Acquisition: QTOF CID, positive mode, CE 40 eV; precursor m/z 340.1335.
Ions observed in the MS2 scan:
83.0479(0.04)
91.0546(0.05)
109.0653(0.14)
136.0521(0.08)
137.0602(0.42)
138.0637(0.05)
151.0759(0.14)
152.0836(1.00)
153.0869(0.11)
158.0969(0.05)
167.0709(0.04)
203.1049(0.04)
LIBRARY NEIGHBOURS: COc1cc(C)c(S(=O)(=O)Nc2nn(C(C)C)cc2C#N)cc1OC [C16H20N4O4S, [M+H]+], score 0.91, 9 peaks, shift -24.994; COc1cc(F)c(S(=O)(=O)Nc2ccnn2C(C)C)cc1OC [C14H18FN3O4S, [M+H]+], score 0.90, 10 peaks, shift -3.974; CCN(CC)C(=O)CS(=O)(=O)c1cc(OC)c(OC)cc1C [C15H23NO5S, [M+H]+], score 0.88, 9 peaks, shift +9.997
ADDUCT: [M+H]+
FORMULA: C15H21N3O4S
FRAGMENTS: 151.0759 C9H11O2+; 137.0602 C8H9O2+; 109.0653 C7H9O+; 91.0546 C7H7+
SMILES: COc1cc(C)c(S(=O)(=O)Nc2ccnn2C(C)C)cc1OC
